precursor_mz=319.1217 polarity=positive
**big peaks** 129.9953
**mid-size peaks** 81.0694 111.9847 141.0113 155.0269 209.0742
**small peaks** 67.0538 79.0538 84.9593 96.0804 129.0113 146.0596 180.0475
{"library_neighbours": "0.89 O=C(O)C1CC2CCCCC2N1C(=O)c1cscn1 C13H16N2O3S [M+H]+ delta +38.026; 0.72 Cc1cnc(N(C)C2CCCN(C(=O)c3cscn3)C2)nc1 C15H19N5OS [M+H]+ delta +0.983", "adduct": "[M+H]+", "formula": "C15H18N4O2S", "fragments": "155.0269 C6H7N2OS+, 111.9847 C4H2NOS+, 81.0694 C6H9+", "groups": "amide; piperidine; thiazole; pyrimidine", "smiles": "Cc1cnc(OCC2CCCN(C(=O)c3cscn3)C2)nc1", "instrument": "Orbitrap ID-X", "collision_energy": "60% (normalized)"}
